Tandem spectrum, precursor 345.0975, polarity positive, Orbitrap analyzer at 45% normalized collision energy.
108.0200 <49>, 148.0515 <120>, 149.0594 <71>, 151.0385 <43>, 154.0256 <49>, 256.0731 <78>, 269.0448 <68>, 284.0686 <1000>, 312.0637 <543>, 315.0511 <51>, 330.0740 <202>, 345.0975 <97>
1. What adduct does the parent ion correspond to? [M+H]+
2. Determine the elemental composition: C18H16O7
3. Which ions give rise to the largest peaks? 330.0740 C17H14O7+; 312.0637 C17H12O6+; 284.0686 C16H12O5+
4. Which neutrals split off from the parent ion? CH3 (a methyl radical) to 330.0740
5. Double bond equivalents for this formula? 11
6. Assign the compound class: O-methylated flavonoids
7. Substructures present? phenol, methoxy, benzene ring
8. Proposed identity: Eupatorin
9. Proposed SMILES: O(C)c1c(OC)cc2oc(-c3ccc(OC)c(O)c3)cc(=O)c2c1O
10. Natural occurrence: Salvia plebeia, Orthosiphon grandiflorus, Orthosiphon aristatus, Merrillia caloxylon, among others
